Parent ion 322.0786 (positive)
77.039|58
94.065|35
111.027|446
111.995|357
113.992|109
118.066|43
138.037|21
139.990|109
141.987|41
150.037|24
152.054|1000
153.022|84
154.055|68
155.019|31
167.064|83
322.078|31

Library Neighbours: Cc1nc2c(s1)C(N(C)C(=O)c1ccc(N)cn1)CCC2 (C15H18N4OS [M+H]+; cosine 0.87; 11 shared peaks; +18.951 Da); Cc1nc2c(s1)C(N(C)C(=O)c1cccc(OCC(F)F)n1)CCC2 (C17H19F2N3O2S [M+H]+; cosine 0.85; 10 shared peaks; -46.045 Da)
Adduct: [M+H]+
Candidate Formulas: C8H15F4N5S2 (+2.6 ppm), C15H16ClN3OS (+3.3 ppm), C14H18Cl2FNO2 (+4.6 ppm), C11H14F2N3O4P (+7.2 ppm); 73 CHNOPSFCl formulas within 10 ppm
Formula: C15H16ClN3OS
Precursor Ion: C15H17ClN3OS+
Smiles: CN(C(=O)c1ncccc1Cl)C1CCCc2nc(C)sc21
Name: 3-chloro-N-methyl-N-(2-methyl-4,5,6,7-tetrahydro-1,3-benzothiazol-7-yl)pyridine-2-carboxamide
Instrument: Bruker timsTOF Pro 2
Collision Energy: 40 eV
Ccs: 171.1
